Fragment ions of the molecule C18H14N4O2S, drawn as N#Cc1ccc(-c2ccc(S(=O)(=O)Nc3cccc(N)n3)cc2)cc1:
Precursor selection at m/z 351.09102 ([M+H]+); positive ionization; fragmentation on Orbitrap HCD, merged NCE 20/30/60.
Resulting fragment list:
82.05240:29 109.06314:100 351.09103:16
